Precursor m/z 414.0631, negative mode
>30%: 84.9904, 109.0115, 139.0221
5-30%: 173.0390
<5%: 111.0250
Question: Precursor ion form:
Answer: [M-H]-
Question: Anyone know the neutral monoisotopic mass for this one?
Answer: 415.0701
Question: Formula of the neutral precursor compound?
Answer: C18H16F3NO5S
Question: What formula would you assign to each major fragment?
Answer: 139.0221 C7H7OS-, 109.0115 C6H5S-, 84.9904 CF3O-
Question: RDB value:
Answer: 10
Question: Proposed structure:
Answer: O=C(O)CC(NC(=O)c1cc2c(s1)CCOC2)c1ccc(OC(F)(F)F)cc1
Question: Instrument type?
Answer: Bruker timsTOF Pro 2
Question: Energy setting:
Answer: 60 eV
Question: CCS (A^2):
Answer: 200.8
